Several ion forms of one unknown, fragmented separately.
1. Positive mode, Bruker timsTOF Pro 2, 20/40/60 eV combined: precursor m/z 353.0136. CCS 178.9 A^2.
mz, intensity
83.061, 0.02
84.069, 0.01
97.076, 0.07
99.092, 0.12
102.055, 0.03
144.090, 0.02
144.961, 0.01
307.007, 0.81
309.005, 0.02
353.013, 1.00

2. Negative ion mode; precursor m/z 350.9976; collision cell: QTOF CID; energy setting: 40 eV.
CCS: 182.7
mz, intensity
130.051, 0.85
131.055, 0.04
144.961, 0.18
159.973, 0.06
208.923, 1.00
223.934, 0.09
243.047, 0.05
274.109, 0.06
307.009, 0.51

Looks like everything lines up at 352.0063 from 353.0136 as [M+H]+; 352.0049 from 350.9976 as [M-H]- neutral.
Write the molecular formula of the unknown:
C12H14Cl2N2O4S
Label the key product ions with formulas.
from the [M-H]- precursor, 307.009 C11H13Cl2N2O2S-; 223.934 C6H4Cl2NO2S-; 208.923 C6H3Cl2O2S-
Resolved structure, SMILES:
O=C(O)CN1CCN(S(=O)(=O)c2ccc(Cl)c(Cl)c2)CC1
What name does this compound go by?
2-[4-(3,4-dichlorobenzenesulfonyl)piperazin-1-yl]acetic acid
